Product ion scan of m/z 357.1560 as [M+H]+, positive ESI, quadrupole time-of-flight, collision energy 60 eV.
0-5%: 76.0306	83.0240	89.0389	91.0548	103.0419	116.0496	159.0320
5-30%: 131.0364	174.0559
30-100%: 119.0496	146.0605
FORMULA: C18H20N4O4
GROUPS: amide, methoxy, benzene ring, indole, morpholine
SMILES: COc1ccc2[nH]c(C(=O)N3CC(C)OC(c4nc(C)no4)C3)cc2c1
NAME: 5-methoxy-2-[(2R,6R)-2-methyl-6-(3-methyl-1,2,4-oxadiazol-5-yl)morpholine-4-carbonyl]-1H-indole
